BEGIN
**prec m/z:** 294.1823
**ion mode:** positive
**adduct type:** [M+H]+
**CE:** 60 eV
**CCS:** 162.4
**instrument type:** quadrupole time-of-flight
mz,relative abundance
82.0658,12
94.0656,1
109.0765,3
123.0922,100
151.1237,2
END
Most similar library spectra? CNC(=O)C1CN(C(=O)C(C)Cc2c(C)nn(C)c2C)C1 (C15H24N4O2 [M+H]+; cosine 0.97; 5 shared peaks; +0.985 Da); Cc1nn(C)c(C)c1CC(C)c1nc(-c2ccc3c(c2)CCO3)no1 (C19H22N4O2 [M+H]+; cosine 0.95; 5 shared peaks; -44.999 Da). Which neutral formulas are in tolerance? C12H24FN3O4 (-0.2 ppm), C13H28NO4P (-1.9 ppm), C15H23N3O3 (+3.7 ppm), C8H20FN9O2 (+9.0 ppm), C15H26ClF2N (+9.7 ppm); 14 CHNOPSFCl formulas within 10 ppm. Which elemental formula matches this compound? C15H23N3O3. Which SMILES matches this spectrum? Cc1nn(C)c(C)c1CC(C)C(=O)N(CC(=O)O)C1CC1.
